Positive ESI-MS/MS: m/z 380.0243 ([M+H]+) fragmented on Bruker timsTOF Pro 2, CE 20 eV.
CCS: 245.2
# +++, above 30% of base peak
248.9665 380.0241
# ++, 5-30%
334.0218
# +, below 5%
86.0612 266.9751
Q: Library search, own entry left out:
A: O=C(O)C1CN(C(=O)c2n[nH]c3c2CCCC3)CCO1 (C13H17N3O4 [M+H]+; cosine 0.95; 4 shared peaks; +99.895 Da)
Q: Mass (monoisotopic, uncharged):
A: 379.0168
Q: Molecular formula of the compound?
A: C15H14BrN3O4
Q: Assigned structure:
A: O=C(O)C1CN(C(=O)c2ccn(-c3cccc(Br)c3)n2)CCO1
Q: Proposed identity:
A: 4-[1-(3-bromophenyl)-1H-pyrazole-3-carbonyl]morpholine-2-carboxylic acid
